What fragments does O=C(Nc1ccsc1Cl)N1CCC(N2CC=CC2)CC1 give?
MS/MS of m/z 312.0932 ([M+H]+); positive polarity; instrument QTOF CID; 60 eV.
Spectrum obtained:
MEDIUM (5-30%): 68.051 80.050 82.066 91.054 93.058 94.065 104.956 110.060 124.993 131.968
TALL (30-100%): 67.055 79.055 81.071 84.081 108.082 151.087
